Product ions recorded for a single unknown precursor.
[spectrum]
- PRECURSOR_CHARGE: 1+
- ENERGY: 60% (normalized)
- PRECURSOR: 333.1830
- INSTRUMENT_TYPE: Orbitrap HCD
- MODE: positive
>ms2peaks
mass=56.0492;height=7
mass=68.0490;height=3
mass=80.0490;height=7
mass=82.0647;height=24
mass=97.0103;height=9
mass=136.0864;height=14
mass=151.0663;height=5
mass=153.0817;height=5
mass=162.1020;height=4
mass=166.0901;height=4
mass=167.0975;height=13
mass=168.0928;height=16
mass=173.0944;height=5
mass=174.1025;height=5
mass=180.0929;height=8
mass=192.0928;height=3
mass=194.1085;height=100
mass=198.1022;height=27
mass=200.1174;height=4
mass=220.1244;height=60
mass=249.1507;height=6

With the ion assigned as [M+H]+, the free molecule has mass 333.1830 - 1.0073 = 332.1757.
Taking C16H21FN6O from the 17 candidates at 5 ppm (-1.1 ppm error, RDBE 9).
Top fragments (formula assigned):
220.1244 C12H15FN3+, loss of C4H7N3O
198.1022 C12H12N3+, loss of C4H10FN3O
194.1085 C10H13FN3+, loss of C6H9N3O
180.0929 C9H11FN3+, loss of C7H11N3O
168.0928 C8H11FN3+, loss of C8H11N3O
136.0864 C7H10N3+, loss of C9H12FN3O
82.0647 C5H8N+, loss of C11H14FN5O
80.0490 C5H6N+, loss of C11H16FN5O
56.0492 C3H6N+, loss of C13H16FN5O
Give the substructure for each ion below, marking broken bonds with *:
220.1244 *CCN(CC*)c1nc(C2CC2)nc(C)c1F
168.0928 *N(*)c1nc(C2CC2)nc(C)c1F
What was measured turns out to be Cc1nnc(CN2CCN(c3nc(C4CC4)nc(C)c3F)CC2)o1, i.e. C16H21FN6O.
